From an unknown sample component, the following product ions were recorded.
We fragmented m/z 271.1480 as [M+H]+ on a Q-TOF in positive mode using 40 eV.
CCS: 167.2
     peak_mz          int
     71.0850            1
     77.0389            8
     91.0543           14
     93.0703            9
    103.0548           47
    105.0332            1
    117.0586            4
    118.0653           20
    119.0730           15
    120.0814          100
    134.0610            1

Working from [M+H]+: M = 271.1480 - 1.0073 = 270.1407 Da.
Of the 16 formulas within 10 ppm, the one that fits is C13H22N2O2S (+1.9 ppm, RDBE 4).
How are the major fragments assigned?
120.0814 C8H10N+, loss of C5H13NO2S
119.0730 C8H9N+, loss of C5H14NO2S
118.0653 C8H8N+, loss of C5H15NO2S
103.0548 C8H7+, loss of C5H16N2O2S
93.0703 C7H9+, loss of C6H14N2O2S
91.0543 C7H7+, loss of C6H16N2O2S; benzyl/tropylium
77.0389 C6H5+, loss of C7H18N2O2S; phenyl
Rough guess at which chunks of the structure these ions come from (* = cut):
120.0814 *CC(N)c1ccccc1
119.0730 *CC(N)c1ccccc1
118.0653 *CC(N)c1ccccc1
103.0548 *CC(*)c1ccccc1
The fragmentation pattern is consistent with CCC(C)CS(=O)(=O)NCC(N)c1ccccc1, formula C13H22N2O2S.
